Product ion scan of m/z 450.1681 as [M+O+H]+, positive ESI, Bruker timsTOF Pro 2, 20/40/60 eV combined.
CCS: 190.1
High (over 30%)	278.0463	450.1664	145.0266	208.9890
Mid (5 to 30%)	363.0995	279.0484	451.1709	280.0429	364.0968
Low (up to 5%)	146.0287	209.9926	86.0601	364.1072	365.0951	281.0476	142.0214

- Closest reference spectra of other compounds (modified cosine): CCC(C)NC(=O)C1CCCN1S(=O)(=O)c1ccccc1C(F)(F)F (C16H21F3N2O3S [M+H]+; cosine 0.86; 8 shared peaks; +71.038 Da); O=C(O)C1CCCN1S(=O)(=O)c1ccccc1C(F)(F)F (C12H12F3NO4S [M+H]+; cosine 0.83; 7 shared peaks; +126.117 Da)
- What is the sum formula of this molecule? C19H26F3N3O3S
- Translate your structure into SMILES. CC(CN1CCCC1)NC(=O)C1CCCN1S(=O)(=O)c1ccccc1C(F)(F)F
